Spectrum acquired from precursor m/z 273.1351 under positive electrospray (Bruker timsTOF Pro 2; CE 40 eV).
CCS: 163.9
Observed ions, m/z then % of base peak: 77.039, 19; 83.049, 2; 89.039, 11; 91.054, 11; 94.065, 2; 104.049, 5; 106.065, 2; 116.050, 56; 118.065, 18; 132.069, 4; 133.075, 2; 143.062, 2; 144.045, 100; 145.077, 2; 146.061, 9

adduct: [M+H]+
formula: C14H16N4O2
rdbe: 9
groups: amide, benzene ring
smiles: O=C(NCC1CCOC1)c1cn(-c2ccccc2)nn1
name: N-[(oxolan-3-yl)methyl]-1-phenyl-1H-1,2,3-triazole-4-carboxamide
